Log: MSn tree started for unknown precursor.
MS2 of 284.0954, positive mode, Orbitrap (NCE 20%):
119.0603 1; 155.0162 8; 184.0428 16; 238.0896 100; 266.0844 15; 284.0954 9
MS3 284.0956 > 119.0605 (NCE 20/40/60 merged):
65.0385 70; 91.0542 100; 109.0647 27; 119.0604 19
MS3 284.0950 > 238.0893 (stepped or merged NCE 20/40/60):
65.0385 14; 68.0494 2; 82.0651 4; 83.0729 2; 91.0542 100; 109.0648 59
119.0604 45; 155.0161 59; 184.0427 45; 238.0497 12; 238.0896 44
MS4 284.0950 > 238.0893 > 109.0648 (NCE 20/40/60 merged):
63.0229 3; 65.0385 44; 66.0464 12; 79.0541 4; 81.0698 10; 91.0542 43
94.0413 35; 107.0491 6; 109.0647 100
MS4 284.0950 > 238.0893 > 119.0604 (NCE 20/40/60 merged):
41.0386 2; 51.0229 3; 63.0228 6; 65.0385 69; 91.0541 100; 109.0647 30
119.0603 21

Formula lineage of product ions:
C13H18NO4S+ -(CH2O2)-> C12H16NO2S+
Question: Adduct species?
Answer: [M+H]+
Question: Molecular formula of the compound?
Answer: C13H17NO4S
Question: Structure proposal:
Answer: Cc1ccc(S(=O)(=O)N2CCCC(C(=O)O)C2)cc1
